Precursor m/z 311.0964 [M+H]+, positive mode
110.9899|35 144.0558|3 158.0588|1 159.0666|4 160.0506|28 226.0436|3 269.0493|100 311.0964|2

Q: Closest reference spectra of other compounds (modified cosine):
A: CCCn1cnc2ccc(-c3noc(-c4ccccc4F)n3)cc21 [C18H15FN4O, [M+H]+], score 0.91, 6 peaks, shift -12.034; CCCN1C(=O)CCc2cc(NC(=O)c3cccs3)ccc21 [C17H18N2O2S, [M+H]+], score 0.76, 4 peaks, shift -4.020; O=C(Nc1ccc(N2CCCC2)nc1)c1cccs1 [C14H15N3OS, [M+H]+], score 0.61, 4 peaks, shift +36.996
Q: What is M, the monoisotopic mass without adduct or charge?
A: 310.0888
Q: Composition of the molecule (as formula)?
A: C16H14N4OS
Q: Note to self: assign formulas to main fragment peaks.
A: 269.0493 C13H9N4OS+, 159.0666 C8H7N4+
Q: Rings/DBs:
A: 12
Q: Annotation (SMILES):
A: CC(C)n1cnc2ccc(-c3noc(-c4cccs4)n3)cc21
Q: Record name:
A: 1-(PROPAN-2-YL)-6-[5-(THIOPHEN-2-YL)-1,2,4-OXADIAZOL-3-YL]-1H-1,3-BENZODIAZOLE
Q: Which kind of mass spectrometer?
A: Orbitrap ID-X
Q: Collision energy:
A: NCE 45%
